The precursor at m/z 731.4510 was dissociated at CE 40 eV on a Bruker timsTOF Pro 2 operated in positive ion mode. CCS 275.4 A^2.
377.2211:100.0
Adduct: [2M+Na]+
Neutral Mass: 354.2307
Formula: C22H30N2O2
Fragments: 377.2211 C22H30N2NaO2+
